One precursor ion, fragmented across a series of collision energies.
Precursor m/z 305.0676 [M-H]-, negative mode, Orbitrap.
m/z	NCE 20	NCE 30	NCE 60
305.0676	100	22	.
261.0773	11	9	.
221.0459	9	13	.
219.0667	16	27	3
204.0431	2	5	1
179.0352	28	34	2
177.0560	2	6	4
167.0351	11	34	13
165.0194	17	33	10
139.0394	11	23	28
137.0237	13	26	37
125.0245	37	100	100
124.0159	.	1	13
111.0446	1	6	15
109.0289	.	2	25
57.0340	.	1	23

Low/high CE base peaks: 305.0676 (C15H13O7-) / 125.0245 (C6H5O3-).
Which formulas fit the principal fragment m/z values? 261.0773 C14H13O5-, 219.0667 C12H11O4-, 179.0352 C9H7O4-, 167.0351 C8H7O4-, 165.0194 C8H5O4-, 139.0394 C7H7O3-, 137.0237 C7H5O3-, 125.0245 C6H5O3-
Give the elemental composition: C15H14O7
Predicted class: Flavonoids / Flavans
What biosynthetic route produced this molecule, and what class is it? Shikimates and Phenylpropanoids > Flavonoids > Flavan-3-ols
What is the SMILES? Oc1cc(O)c2c(c1)OC(c1cc(O)c(O)c(O)c1)C(O)C2
Identify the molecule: (+)-Gallocatechin
Natural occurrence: Camellia sinensis, Vitis vinifera, Acacia mearnsii and 150 more
